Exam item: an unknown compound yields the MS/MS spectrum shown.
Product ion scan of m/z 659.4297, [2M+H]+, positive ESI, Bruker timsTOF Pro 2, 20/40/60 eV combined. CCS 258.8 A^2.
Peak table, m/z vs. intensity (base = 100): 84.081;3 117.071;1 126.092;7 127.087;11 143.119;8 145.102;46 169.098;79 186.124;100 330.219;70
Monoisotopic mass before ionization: 329.2103. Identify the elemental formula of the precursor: C38H55N6O4+. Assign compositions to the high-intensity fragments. 330.219 C19H28N3O2+, 186.124 C8H16N3O2+, 169.098 C8H13N2O2+, 145.102 C11H13+, 143.119 C7H15N2O+, 127.087 C6H11N2O+, 126.092 C7H12NO+, 84.081 C5H10N+. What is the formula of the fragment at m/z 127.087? C6H11N2O+. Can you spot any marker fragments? 84.081 = tetrahydropyridinium (piperidine type). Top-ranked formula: C19H27N3O2. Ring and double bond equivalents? 8. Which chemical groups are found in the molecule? amide, urea, benzene ring, piperidine. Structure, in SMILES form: CC(=O)N1CCC(NC(=O)NC2CCCCc3ccccc32)CC1.
